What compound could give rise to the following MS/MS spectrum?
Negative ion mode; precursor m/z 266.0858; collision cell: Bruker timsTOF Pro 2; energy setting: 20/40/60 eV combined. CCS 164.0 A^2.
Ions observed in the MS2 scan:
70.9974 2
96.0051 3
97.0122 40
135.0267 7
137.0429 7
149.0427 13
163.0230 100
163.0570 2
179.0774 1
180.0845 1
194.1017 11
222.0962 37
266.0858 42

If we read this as [M-H]-, the neutral should be 266.0858 + 1.0073 = 267.0931 Da.
A 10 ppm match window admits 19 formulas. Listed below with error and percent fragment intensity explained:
C11H11F2N5O -0.3 ppm, 46%
C13H17NO3S +0.6 ppm, 98%
C8H18ClN5OS +3.8 ppm, 67%
C7H18N5O2PS +4.5 ppm, 90%
C8H12F3N5O2 -4.6 ppm, 75%
Second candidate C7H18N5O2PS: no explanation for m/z 194.1017. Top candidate C13H17NO3S: C11H16NS-.
Fragment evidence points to C13H17NO3S; deviation +0.6 ppm, 6 rings plus double bonds.
Key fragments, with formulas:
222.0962 C12H16NOS-, loss of carbon dioxide (CO2)
194.1017 C11H16NS-, loss of C2O3
163.0230 C9H7OS-, loss of C4H9NO2
149.0427 C9H9S-, loss of C4H7NO3
97.0122 C5H5S-, loss of C8H11NO3
Candidate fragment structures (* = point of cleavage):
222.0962 *CN(CC)C(=O)C1CC1c1sccc1C
163.0230 *C(=O)C1CC1c1sccc1C
97.0122 *c1sccc1C
It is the C13H17NO3S compound drawn as CCN(CC(=O)O)C(=O)C1CC1c1sccc1C.
